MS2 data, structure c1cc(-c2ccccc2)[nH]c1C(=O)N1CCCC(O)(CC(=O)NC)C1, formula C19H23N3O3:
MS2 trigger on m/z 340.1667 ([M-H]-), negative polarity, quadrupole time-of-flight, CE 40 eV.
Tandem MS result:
small peaks, below 5%: 291.1141, 72.0454, 239.1180, 122.0612
mid-size peaks, 5-30%: 141.0588, 170.0605, 265.1349, 169.0530
big peaks, above 30% of base peak: 267.1140, 142.0666
